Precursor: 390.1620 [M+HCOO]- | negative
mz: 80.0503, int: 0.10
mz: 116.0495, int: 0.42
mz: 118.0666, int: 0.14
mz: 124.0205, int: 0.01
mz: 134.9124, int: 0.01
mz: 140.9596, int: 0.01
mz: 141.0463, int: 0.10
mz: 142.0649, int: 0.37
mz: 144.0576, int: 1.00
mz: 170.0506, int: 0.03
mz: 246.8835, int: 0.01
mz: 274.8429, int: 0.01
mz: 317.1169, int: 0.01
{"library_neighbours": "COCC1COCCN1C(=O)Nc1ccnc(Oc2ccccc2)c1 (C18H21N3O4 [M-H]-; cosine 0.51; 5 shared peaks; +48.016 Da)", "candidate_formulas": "C13H26ClF2N3O3 (+2.1 ppm), C11H22F3N5O4 (+4.1 ppm), C17H23N5OS (+4.2 ppm), C13H29ClFN3O2S (-4.4 ppm), C15H25FN3O3P (+5.9 ppm); 46 CHNOPSFCl formulas within 10 ppm", "formula": "C17H23N5OS", "rdbe": "9", "smiles": "CSC1(CNC(=O)NC(C)c2ccc(-n3ccnn3)cc2)CCC1", "instrument": "Bruker timsTOF Pro 2", "collision_energy": "60 eV", "ccs": "197.8"}
